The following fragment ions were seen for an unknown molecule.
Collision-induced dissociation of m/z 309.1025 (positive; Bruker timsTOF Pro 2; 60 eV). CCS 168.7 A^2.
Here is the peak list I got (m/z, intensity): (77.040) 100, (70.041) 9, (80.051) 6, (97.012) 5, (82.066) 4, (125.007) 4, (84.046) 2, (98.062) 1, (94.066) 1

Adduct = [M+H]+
Formula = C13H16N4O3S
Smiles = c1cccc(S(=O)(=O)N2CCC(O)(Cn3ccnn3)C2)c1
